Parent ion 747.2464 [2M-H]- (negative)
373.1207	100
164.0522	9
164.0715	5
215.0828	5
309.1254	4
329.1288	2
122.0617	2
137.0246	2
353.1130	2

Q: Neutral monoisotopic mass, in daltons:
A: 374.1278
Q: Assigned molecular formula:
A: C19H19FN2O5
Q: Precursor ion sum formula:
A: C38H37F2N4O10-
Q: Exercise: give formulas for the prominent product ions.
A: 373.1207 C19H18FN2O5-; 164.0715 C9H10NO2-; 164.0522 C9H7FNO-
Q: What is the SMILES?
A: Cc1oc(CNC(=O)CCN2C(=O)CCc3cc(F)ccc32)cc1C(=O)O
Q: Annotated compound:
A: 5-{[3-(6-fluoro-2-oxo-1,2,3,4-tetrahydroquinolin-1-yl)propanamido]methyl}-2-methylfuran-3-carboxylic acid
Q: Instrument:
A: Bruker timsTOF Pro 2
Q: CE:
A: 40 eV
Q: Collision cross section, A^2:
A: 273.3
